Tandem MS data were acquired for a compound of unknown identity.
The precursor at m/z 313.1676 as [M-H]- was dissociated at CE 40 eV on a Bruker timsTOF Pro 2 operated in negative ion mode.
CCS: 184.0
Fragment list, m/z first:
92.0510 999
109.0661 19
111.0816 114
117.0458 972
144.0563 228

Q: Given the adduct [M-H]-, what is the neutral mass? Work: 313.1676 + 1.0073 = 314.1749 Da.
28 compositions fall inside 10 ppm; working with C17H22N4O2 (+1.9 ppm; RDBE 9).
So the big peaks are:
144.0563 C8H6N3-, loss of C9H15NO2
111.0816 C7H11O-, loss of C10H10N4O
92.0510 C6H6N-, loss of C11H15N3O2
These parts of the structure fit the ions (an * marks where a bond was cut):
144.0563 *c1cnn(-c2ccccc2)n1
111.0816 *C1(C)CCCCC1O
Record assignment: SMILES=CC1(CNC(=O)c2cnn(-c3ccccc3)n2)CCCCC1O; formula=C17H22N4O2
Alternative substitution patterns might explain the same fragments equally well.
